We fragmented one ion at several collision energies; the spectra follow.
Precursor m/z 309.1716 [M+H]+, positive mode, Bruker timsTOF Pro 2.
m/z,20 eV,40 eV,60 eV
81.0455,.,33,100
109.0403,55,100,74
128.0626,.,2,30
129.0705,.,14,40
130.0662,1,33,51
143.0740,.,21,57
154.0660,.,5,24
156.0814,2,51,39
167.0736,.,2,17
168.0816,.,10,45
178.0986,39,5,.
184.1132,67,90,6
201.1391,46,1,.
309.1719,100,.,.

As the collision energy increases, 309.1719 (C18H21N4O+) gives way to 81.0455 (C4H5N2+) as the dominant ion.
fragments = 201.1391 C13H17N2+, 184.1132 C13H14N+, 178.0986 C9H12N3O+, 168.0816 C12H10N+, 167.0736 C12H9N+, 156.0814 C11H10N+, 154.0660 C11H8N+, 143.0740 C10H9N+
formula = C18H20N4O
smiles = c1(C2CCCCN2C(=O)Cc2ncc[nH]2)cc2ccccc2[nH]1
